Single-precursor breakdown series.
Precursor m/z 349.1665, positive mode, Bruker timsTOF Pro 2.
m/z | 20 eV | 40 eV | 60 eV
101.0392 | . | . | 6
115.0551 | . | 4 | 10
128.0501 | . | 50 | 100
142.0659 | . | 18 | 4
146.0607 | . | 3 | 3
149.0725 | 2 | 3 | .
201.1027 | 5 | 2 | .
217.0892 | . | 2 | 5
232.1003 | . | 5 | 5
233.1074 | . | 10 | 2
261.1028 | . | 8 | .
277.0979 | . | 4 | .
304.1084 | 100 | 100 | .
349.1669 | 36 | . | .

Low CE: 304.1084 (C18H14N3O2+) most intense. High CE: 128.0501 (C9H6N+) most intense.
1. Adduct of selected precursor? [M+H]+
2. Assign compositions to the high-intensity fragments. 304.1084 C18H14N3O2+; 233.1074 C16H13N2+; 142.0659 C10H8N+; 128.0501 C9H6N+
3. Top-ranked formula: C20H20N4O2
4. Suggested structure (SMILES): CN(C)Cc1ccc(C(N)=O)cc1NC(=O)c1nccc2ccccc12
5. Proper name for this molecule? N-{5-carbamoyl-2-[(dimethylamino)methyl]phenyl}isoquinoline-1-carboxamide
